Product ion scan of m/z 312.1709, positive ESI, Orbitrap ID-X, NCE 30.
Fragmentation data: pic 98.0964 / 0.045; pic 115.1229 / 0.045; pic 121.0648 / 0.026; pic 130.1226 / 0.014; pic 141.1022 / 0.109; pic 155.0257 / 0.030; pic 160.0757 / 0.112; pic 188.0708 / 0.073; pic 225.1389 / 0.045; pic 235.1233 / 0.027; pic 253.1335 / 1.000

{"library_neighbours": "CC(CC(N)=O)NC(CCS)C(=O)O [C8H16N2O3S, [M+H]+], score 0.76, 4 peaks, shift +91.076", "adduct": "[M+H]+", "candidate_formulas": "C18H21N3O2 (+0.8 ppm), C13H24F3N3S (-2.2 ppm), C10H25N5O4S (+2.9 ppm), C16H26NO3P (-4.5 ppm); 13 CHNOPSFCl formulas within 5 ppm", "formula": "C18H21N3O2", "rdbe": "10", "smiles": "CNC(=O)C1(NC(=O)c2cc(C)c3ccccc3n2)CCCC1"}
